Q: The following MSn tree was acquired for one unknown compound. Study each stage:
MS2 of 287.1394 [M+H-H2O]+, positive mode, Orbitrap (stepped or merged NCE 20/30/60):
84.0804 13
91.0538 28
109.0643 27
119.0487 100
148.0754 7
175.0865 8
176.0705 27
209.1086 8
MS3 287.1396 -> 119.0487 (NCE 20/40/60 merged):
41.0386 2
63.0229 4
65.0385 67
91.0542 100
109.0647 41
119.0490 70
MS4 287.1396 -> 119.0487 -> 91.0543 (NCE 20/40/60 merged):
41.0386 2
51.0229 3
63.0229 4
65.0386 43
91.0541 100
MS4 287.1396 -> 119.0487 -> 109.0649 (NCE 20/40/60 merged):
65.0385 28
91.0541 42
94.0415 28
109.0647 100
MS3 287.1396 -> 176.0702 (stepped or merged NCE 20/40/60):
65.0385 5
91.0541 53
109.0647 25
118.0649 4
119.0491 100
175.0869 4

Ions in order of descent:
C16H19N2O3+ -(C8H12N2O2)-> C8H7O+ -(CO)-> C7H7+
C16H19N2O3+ -(C6H9NO)-> C10H10NO2+
{"formula": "C16H20N2O4", "smiles": "Cc1cccc(C(=O)NCC(=O)NCC2(C(=O)O)CCC2)c1"}
